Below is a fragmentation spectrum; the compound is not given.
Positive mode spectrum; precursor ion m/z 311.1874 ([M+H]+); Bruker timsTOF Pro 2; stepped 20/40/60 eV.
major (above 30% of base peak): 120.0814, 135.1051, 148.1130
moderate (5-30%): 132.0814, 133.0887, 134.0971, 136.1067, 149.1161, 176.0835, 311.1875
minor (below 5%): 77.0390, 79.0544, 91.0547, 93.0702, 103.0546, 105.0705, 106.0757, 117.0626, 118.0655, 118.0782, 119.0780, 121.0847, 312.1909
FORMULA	C18H22N4O
NAME	N-{[3-(1,5-dimethyl-1H-pyrazol-4-yl)-1,2-oxazol-5-yl]methyl}-N,2,4-trimethylaniline
SMILES	Cc1ccc(N(C)Cc2cc(-c3cnn(C)c3C)no2)c(C)c1
